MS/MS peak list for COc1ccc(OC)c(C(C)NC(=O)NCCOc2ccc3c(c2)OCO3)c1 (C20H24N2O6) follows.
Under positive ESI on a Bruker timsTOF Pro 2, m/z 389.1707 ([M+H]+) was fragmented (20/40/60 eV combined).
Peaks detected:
77.039 ... 4 = C6H5+; 79.055 ... 5 = C6H7+; 87.056 ... 7 = C3H7N2O+; 103.055 ... 5 = C8H7+; 105.070 ... 12 = C8H9+; 120.057 ... 3 = C8H8O+; 135.045 ... 13 = C8H7O2+; 135.081 ... 4 = C9H11O+; 139.040 ... 2 = C7H7O3+; 150.068 ... 51 = C9H10O2+; 165.092 ... 100 = C10H13O2+; 182.082 ... 9 = C9H12NO3+; 225.087 ... 2 = C10H13N2O4+
CCS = 186.9
